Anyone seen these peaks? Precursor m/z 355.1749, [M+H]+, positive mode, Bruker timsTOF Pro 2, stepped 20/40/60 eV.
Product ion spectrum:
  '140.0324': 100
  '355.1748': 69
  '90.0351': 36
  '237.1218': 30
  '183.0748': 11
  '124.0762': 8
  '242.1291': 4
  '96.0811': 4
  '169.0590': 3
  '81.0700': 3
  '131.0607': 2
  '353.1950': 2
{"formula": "C17H21F3N4O", "smiles": "C(=O)(N(C)CC(F)(F)F)N1CCCC(Cn2cnc3ccccc32)C1", "name": "3-[(1H-1,3-benzodiazol-1-yl)methyl]-N-methyl-N-(2,2,2-trifluoroethyl)piperidine-1-carboxamide"}
